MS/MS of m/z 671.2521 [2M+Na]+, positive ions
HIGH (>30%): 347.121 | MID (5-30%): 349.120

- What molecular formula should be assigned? C16H21FN2O2S
- Instrument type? Bruker timsTOF Pro 2
- Which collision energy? 20/40/60 eV combined
- Collision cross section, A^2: 252.8
